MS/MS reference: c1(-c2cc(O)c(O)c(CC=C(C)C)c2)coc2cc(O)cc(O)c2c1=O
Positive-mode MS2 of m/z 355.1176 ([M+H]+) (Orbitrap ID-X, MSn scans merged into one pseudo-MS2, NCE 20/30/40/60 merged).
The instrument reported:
strong (>30%): 69.0697 [C5H9+] 287.0551 [C15H11O6+] 299.0551 [C16H11O6+] 355.1172 [C20H19O6+]
medium (5-30%): 41.0386 [C3H5+] 91.0541 [C7H7+] 119.0491 [C8H7O+] 153.0181 [C7H5O4+] 231.0653 241.0496 [C14H9O4+] 243.0653 [C14H11O4+] 271.0602 [C15H11O5+]
